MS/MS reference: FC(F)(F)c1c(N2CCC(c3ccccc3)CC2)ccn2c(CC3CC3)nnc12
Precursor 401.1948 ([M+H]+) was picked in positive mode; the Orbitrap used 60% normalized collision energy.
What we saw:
91.054(4.8); 117.070(7.0); 131.085(2.6); 149.051(3.4); 156.056(2.9); 168.037(5.7); 173.095(3.4); 176.062(5.1); 200.119(2.6); 208.056(4.5); 216.081(4.7); 222.085(2.6); 225.114(8.1); 226.122(3.2); 227.130(4.8); 229.089(4.5); 231.105(2.9); 249.095(48.3); 257.120(100.0); 277.127(25.4)
